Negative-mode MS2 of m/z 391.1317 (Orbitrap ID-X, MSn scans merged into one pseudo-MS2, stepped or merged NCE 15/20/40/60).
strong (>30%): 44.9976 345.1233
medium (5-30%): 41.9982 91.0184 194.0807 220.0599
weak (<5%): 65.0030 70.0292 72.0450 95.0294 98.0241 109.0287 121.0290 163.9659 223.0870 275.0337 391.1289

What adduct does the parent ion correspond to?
[M+HCOO]-
Mass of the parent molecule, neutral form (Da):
346.1329
Which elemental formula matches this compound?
C18H19FN2O4
Give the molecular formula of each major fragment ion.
91.0184 C6H3O-; 72.0450 C3H6NO-; 44.9976 CHO2-; 41.9982 CNO-
Top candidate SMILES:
c1(C(C)(O)CNC(=O)NCc2ccc(F)cc2)ccc2c(c1)OCO2
